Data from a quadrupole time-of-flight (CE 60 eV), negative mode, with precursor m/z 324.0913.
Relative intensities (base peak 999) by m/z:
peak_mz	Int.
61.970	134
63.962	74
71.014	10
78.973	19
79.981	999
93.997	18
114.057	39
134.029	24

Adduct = [M-H]-
Formula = C15H19NO5S
Smiles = C1Cc2cc(CCS(=O)(=O)NC3CC(C(=O)O)C3)ccc2O1
